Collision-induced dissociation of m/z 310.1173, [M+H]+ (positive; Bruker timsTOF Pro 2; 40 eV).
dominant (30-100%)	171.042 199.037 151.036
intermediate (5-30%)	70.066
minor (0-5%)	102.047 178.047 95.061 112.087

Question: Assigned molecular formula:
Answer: C15H14F3N3O
Question: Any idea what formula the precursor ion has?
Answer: C15H15F3N3O+
Question: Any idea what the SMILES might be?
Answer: C(=Cc1nc(C2(N)CCC2)no1)c1ccc(C(F)(F)F)cc1
Question: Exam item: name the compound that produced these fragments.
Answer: 1-(5-{2-[4-(trifluoromethyl)phenyl]ethenyl}-1,2,4-oxadiazol-3-yl)cyclobutan-1-amine
